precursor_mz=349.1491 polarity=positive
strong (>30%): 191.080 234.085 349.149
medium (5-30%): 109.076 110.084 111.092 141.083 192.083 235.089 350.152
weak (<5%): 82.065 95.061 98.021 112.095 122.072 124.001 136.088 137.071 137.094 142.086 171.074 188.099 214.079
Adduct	[M+H]+
Neutral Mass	348.1409
Formula	C14H19F3N4O3
Fragments	234.085 C9H11F3N3O+; 191.080 C8H10F3N2+; 111.092 C6H11N2+; 110.084 C6H10N2+; 109.076 C6H9N2+
Smiles	Cc1nn(C)c(C)c1C(NC(=O)NC1CC(C(=O)O)C1)C(F)(F)F
Instrument	Bruker timsTOF Pro 2
Collision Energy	stepped 20/40/60 eV
Ccs	182.0
